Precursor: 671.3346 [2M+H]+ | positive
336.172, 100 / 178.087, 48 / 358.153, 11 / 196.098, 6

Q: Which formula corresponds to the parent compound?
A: C20H21N3O2
Q: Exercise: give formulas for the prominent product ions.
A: 336.172 C20H22N3O2+; 178.087 C10H12NO2+
Q: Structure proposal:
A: N#Cc1cccc(C2(NC(=O)c3coc(C4CCCCC4)n3)CC2)c1
Q: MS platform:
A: Bruker timsTOF Pro 2
Q: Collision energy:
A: 40 eV
Q: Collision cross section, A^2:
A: 249.9
